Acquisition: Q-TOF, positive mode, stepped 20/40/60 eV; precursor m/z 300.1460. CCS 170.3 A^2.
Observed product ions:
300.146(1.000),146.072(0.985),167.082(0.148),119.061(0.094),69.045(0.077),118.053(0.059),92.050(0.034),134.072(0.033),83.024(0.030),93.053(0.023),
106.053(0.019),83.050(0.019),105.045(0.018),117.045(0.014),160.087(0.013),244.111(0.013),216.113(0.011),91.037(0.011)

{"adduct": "[M+H]+", "formula": "C15H17N5O2", "smiles": "Cc1cc(NCC2CCOC2c2nc(C)no2)c(C#N)cn1"}
